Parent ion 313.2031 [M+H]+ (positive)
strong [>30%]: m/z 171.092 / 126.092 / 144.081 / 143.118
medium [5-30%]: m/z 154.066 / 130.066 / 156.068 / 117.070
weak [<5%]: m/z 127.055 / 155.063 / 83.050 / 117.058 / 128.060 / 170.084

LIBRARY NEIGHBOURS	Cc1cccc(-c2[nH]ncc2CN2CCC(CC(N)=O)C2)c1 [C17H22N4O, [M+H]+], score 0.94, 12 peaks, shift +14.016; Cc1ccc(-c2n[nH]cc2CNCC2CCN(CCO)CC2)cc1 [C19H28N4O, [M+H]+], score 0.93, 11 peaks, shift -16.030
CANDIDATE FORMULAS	C10H26ClFN8 (+1.7 ppm), C18H24N4O (+2.6 ppm), C17H29ClN2O (-3.3 ppm); 19 CHNOPSFCl formulas within 10 ppm
FORMULA	C18H24N4O
GROUPS	amide; tertiary amine; benzene ring; piperidine; pyrazole
NAME	2-(1-{[5-(3-methylphenyl)-1H-pyrazol-4-yl]methyl}piperidin-3-yl)acetamide
SMILES	c1(-c2cccc(C)c2)[nH]ncc1CN1CCCC(CC(N)=O)C1
INSTRUMENT	Bruker timsTOF Pro 2
COLLISION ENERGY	40 eV
CCS	173.7
